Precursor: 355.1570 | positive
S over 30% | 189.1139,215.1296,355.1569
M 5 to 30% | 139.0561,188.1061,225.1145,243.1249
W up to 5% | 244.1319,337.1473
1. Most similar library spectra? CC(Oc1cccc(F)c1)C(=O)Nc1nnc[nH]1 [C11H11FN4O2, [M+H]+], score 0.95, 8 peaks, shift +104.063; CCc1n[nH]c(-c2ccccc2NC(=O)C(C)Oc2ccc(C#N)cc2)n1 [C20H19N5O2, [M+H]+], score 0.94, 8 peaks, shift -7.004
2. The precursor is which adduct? [M+H]+
3. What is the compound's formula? C19H19FN4O2
4. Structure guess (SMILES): [nH]1nc(-c2ccccc2NC(=O)C(C)Oc2ccccc2F)nc1CC
5. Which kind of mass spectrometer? Bruker timsTOF Pro 2
6. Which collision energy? 20 eV
7. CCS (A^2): 182.5
